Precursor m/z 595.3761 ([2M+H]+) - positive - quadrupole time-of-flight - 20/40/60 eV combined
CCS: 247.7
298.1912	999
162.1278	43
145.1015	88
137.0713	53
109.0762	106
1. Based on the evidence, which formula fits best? C18H23N3O
2. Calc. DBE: 9
3. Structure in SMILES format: Cc1ccc(C2CCCN2C(=O)Cc2c(C)n[nH]c2C)cc1
